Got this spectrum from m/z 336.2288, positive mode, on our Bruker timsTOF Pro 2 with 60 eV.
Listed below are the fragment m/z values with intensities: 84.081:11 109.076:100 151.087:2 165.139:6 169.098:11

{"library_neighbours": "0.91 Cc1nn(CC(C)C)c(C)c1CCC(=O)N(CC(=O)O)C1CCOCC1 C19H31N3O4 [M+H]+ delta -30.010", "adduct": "[M+H]+", "neutral_mass": "335.2209", "candidate_formulas": "C15H30FN3O4 (-1.5 ppm), C18H29N3O3 (+1.9 ppm), C16H31F2N3S (+2.5 ppm), C11H26FN9O2 (+6.5 ppm); 16 CHNOPSFCl formulas within 10 ppm", "formula": "C18H29N3O3", "fragments": "165.139 C10H17N2+, 109.076 C6H9N2+, 84.081 C5H10N+", "diagnostic_ions": "84.081 = tetrahydropyridinium (piperidine type)", "smiles": "Cc1nn(CC(C)C)c(C)c1CCC(=O)N1CCCCC1C(=O)O"}
